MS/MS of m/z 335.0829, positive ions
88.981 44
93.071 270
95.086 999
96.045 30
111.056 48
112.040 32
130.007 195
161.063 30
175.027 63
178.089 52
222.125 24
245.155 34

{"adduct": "[M+H]+", "candidate_formulas": "C13H19ClN2O4S (+0.7 ppm), C11H12F6N2O3 (+1.2 ppm), C13H22Cl2F2OS (+5.9 ppm), C13H19ClF4OS (-7.5 ppm), C12H14N8S2 (-8.0 ppm); 99 CHNOPSFCl formulas within 10 ppm", "formula": "C13H19ClN2O4S", "precursor_ion": "C13H20ClN2O4S+", "smiles": "Cc1noc(Cl)c1CC(=O)NC1CCS(=O)(=O)C(C)(C)C1", "instrument": "Bruker timsTOF Pro 2", "collision_energy": "40 eV", "ccs": "184.6"}
